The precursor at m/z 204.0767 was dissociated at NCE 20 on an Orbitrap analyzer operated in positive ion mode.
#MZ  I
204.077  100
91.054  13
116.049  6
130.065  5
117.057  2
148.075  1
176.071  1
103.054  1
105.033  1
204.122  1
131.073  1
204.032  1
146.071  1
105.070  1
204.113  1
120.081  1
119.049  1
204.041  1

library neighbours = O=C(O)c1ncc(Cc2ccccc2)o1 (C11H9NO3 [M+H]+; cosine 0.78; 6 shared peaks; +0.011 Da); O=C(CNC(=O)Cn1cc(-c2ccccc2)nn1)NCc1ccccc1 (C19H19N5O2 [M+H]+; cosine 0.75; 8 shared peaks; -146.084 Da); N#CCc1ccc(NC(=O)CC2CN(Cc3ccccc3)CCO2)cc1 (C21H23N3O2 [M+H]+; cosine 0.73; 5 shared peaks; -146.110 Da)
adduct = [M+H]+
neutral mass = 203.0695
formula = C10H9N3O2
precursor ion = C10H10N3O2+
smiles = c1ccccc1-c1cn(CC(=O)O)nn1
